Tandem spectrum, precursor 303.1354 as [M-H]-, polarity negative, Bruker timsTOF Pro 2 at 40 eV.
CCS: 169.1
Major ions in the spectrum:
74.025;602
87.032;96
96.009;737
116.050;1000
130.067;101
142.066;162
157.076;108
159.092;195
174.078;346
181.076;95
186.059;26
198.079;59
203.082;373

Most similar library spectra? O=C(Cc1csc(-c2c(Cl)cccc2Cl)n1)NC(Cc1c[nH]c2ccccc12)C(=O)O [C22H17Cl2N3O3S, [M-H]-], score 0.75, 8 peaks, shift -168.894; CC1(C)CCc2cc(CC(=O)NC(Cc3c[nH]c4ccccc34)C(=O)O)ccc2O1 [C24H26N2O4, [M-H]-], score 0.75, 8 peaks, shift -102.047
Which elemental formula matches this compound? C16H20N2O4
Telltale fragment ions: 74.025 = glycinate
Substructures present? carboxylic acid, amide, benzene ring, indole
Please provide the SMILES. CC(C)OCC(=O)NC(Cc1c[nH]c2ccccc12)C(=O)O
Putative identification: 3-(1H-indol-3-yl)-2-[2-(propan-2-yloxy)acetamido]propanoic acid
